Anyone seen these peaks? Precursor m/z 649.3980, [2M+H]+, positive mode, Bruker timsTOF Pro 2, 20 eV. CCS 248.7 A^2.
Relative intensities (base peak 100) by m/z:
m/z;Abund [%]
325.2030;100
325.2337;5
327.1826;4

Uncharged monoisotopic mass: 324.1950. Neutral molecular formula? C19H24N4O. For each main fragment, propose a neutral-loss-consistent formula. 325.2030 C19H25N4O+.
